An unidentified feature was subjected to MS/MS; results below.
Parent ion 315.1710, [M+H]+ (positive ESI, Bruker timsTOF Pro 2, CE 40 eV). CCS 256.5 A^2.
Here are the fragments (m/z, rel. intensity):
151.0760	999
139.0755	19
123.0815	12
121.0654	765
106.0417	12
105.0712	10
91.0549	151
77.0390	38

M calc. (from [M+H]+): 315.1710 - 1.0073 = 314.1637 Da
Of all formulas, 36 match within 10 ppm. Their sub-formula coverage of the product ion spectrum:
C11H22N8OS 0.0 ppm, 100%
C15H23FN2O4 -1.5 ppm, 100%
C18H22N2O3 +2.2 ppm, 100%
C16H27O4P -3.1 ppm, 100%
C17H27ClO3 -3.7 ppm, 100%
Equal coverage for C18H22N2O3 and C16H27O4P in the MS/MS; the formula we report is C18H22N2O3 (+2.2 ppm, RDBE 9).
Formulas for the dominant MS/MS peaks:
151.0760 C9H11O2+, loss of C9H12N2O
121.0654 C8H9O+, loss of C10H14N2O2; methoxybenzyl
91.0549 C7H7+, loss of C11H16N2O3; benzyl/tropylium
77.0390 C6H5+, loss of C12H18N2O3; phenyl
For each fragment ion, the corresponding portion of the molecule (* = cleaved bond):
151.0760 *Cc1ccc(OC)cc1OC
91.0549 *Cc1ccccc1
77.0390 *c1ccccc1
Verdict: COc1ccc(CNC(=O)NCCc2ccccc2)c(OC)c1 (formula C18H22N2O3).
